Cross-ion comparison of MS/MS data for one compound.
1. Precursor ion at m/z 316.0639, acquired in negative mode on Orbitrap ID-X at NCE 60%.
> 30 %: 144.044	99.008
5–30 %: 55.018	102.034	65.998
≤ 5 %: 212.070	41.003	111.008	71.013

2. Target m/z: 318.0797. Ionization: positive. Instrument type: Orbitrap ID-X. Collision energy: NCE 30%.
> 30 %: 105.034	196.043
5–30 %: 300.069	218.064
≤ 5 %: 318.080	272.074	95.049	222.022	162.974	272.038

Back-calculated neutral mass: 317.0712 from 316.0639 as [M-H]-; 317.0724 from 318.0797 as [M+H]+.
Question: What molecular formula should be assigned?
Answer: C16H15NO4S
Question: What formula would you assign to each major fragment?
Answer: from the [M-H]- precursor, 144.044 C9H6NO-, 99.008 C4H3O3-, 65.998 C3NO-, 55.018 C3H3O-
Question: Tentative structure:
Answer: C1CSC2=C(C(=O)c3ccccc3)CC(CC(=O)O)C(=O)N12
Question: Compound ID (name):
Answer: (8-benzoyl-5-oxo-2,3,6,7-tetrahydro-5H-[1,3]thiazolo[3,2-a]pyridin-6-yl)acetic acid
